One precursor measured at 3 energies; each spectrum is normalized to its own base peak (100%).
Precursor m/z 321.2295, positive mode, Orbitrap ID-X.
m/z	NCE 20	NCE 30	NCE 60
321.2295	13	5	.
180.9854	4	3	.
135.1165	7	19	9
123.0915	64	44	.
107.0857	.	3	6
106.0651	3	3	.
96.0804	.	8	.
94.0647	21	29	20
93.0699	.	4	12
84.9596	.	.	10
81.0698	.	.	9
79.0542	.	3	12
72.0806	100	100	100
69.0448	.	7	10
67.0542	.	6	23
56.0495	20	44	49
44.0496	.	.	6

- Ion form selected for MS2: [M+H]+
- Which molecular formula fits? C17H28N4O2
- Proposed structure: C1CCCCC1CCCC(=O)N1CC(n2cc(C(C)O)nn2)C1
